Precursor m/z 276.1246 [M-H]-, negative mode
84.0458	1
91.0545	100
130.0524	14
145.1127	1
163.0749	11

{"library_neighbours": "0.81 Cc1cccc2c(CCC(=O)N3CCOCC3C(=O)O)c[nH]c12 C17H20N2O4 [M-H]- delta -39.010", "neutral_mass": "277.1314", "formula": "C15H19NO4", "smiles": "c1cccc(CCCC(=O)N2CCOCC2C(=O)O)c1", "instrument": "Bruker timsTOF Pro 2", "collision_energy": "60 eV", "ccs": "251.7"}
